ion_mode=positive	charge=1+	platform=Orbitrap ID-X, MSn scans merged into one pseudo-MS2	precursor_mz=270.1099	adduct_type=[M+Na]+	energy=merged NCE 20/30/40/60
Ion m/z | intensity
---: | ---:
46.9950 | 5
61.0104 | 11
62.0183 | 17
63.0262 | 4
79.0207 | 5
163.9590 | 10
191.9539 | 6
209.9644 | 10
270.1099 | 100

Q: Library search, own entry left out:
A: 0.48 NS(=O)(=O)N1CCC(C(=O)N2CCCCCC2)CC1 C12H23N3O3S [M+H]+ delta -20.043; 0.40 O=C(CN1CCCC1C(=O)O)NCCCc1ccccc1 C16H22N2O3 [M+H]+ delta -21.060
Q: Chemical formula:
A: C14H17NO3
